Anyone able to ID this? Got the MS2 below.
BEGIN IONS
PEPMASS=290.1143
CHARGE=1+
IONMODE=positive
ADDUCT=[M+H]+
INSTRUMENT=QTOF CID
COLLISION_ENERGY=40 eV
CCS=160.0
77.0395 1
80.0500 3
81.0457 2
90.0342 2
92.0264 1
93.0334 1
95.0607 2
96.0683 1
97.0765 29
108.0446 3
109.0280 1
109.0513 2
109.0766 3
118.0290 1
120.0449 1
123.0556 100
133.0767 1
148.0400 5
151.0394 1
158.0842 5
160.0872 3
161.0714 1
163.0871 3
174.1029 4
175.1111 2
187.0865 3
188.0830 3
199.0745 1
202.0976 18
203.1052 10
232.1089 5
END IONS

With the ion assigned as [M+H]+, the free molecule has mass 290.1143 - 1.0073 = 289.1070.
The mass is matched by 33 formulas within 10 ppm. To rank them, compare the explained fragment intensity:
C14H15N3O4 +2.7 ppm, 100%
C8H16N7O3P +6.2 ppm, 100%
C12H12FN7O -5.9 ppm, 99%
Coverage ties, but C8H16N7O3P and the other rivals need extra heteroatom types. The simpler C14H15N3O4 is right (+2.7 ppm; RDBE 9).
Formulas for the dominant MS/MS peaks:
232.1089 C12H14N3O2+, loss of C2H2O2
202.0976 C11H12N3O+, loss of C3H4O3
174.1029 C10H12N3+, loss of C4H4O4
148.0400 C8H6NO2+, loss of C6H10N2O2
123.0556 C6H7N2O+, loss of C8H9NO3
97.0765 C5H9N2+, loss of C9H7NO4
The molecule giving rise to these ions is Cc1cc(C(=O)Nc2cccc(OCC(=O)O)c2)n(C)n1 (C14H15N3O4).
